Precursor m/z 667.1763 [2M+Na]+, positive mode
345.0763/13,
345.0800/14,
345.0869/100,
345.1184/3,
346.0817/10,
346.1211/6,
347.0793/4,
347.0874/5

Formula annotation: C16H16F2N2OS
Best-matching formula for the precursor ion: C32H32F4N4NaO2S2+
MS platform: Bruker timsTOF Pro 2
Which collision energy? 20 eV
CCS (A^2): 242.9
